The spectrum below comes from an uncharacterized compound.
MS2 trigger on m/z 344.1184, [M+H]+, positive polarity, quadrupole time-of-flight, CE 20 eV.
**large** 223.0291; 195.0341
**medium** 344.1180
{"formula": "C16H17N5O2S", "groups": "amide; benzene ring", "smiles": "CCc1ccccc1NC(=O)CN(C)c1nnc(-c2ccon2)s1", "name": "N-(2-ethylphenyl)-2-{methyl[5-(1,2-oxazol-3-yl)-1,3,4-thiadiazol-2-yl]amino}acetamide"}
